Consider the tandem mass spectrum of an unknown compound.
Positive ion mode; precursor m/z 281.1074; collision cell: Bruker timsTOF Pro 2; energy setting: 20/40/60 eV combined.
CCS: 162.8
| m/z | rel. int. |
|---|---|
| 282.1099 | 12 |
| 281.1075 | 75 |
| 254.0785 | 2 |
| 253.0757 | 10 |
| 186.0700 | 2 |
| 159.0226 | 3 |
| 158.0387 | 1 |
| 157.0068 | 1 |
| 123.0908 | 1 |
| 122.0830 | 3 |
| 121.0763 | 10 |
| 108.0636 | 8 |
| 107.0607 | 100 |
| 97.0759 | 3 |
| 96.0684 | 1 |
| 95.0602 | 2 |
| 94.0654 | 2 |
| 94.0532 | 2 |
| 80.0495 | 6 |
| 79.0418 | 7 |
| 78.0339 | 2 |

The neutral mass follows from [M+H]+ as 281.1074 - 1.0073 = 280.1001 Da.
The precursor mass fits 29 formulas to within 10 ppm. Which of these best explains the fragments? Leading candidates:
C10H10F2N8 +1.7 ppm, 80%
C12H16N4O2S +2.6 ppm, 83%
C10H18FN2O4P +4.6 ppm, 79%
C7H17ClN8S +5.6 ppm, 78%
Both C12H16N4O2S and C10H10F2N8 account for the product ions equally. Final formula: C12H16N4O2S (+2.6 ppm, RDBE 7).
Working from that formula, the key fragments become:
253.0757 C10H13N4O2S+, loss of ethylene (C2H4)
121.0763 C7H9N2+, loss of C5H8N2O2S
107.0607 C6H7N2+, loss of C6H10N2O2S
80.0495 C5H6N+, loss of C7H11N3O2S
79.0418 C5H5N+, loss of C7H12N3O2S
Structural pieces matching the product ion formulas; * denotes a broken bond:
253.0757 *N(c1ccncc1)S(=O)(=O)c1cn(C)c(C)n1
121.0763 *N(CC)c1ccncc1
107.0607 *CN(*)c1ccncc1
80.0495 *c1ccncc1
Confirmed: CCN(c1ccncc1)S(=O)(=O)c1cn(C)c(C)n1 (C12H16N4O2S).
